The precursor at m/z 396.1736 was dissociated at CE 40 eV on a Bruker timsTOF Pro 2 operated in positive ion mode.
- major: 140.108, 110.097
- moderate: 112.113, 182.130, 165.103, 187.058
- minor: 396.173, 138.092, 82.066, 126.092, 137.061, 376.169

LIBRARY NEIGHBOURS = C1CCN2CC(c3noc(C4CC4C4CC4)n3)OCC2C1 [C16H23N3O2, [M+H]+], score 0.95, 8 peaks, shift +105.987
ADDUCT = [M+H]+
CANDIDATE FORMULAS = C12H29ClF2N5O3P (-0.3 ppm), C17H26ClN7S (+1.1 ppm), C19H23F2N3O4 (+1.7 ppm), C18H31Cl2NO4 (+8.4 ppm), C15H25F3N5O2P (-8.8 ppm); 97 CHNOPSFCl formulas within 10 ppm
FORMULA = C19H23F2N3O4
SMILES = COc1ccc(Cc2nc(C3CN4CCCCC4CO3)no2)cc1OC(F)F
NAME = 5-{[3-(difluoromethoxy)-4-methoxyphenyl]methyl}-3-{octahydropyrido[2,1-c][1,4]oxazin-3-yl}-1,2,4-oxadiazole
